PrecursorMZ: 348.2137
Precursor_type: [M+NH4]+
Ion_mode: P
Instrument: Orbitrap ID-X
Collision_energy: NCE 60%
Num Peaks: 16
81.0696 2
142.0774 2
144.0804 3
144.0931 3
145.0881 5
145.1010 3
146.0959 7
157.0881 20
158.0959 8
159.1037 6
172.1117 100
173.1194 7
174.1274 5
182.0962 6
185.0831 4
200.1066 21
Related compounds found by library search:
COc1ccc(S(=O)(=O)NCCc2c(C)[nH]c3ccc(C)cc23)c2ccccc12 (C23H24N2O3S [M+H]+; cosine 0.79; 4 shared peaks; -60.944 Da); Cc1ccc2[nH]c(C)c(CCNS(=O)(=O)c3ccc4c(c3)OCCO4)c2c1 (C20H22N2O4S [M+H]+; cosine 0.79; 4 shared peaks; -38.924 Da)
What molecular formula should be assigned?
C16H22N6O2
What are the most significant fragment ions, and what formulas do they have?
200.1066 C13H14NO+; 182.0962 C13H12N+; 173.1194 C12H15N+; 172.1117 C12H14N+; 159.1037 C11H13N+; 158.0959 C11H12N+; 157.0881 C11H11N+; 146.0959 C10H12N+
SMILES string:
COC(=O)N1CCCC(Nc2nnn(C)n2)c2cc(C)cc(C)c21
Which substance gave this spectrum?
methyl 7,9-dimethyl-5-((2-methyl-2H-tetrazol-5-yl)amino)-2,3,4,5-tetrahydro-1H-benzo[b]azepine-1-carboxylate
